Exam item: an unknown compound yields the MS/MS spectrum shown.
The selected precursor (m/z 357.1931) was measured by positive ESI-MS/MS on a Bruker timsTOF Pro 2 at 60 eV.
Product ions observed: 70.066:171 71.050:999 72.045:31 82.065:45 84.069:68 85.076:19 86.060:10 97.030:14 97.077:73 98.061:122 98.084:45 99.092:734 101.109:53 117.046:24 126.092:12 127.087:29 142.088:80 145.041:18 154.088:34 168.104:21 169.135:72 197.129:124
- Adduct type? [M+H]+
- Elemental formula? C19H24N4O3
- Identify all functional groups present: amide; tertiary amine; nitrile; benzene ring; piperazine
- Resolved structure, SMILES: N#Cc1ccc(NC(=O)CCN2CCN(C(=O)C3CCCO3)CC2)cc1
